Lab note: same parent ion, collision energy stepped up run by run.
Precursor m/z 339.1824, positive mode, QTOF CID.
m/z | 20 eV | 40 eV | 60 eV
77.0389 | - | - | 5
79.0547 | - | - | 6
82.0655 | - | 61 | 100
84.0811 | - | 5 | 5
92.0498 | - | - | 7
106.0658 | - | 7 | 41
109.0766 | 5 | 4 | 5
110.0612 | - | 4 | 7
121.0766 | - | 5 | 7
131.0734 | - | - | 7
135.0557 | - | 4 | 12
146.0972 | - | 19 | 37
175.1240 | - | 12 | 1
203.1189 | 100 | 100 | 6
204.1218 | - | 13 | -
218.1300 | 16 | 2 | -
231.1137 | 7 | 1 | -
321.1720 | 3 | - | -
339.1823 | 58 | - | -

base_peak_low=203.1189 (C12H15N2O+); base_peak_high=82.0655 (C5H8N+)
Adduct: [M+H]+
Formula: C19H22N4O2
Smiles: Cc1cccc(NC(=O)C2CCCN2CC(=O)Nc2ccccc2)n1
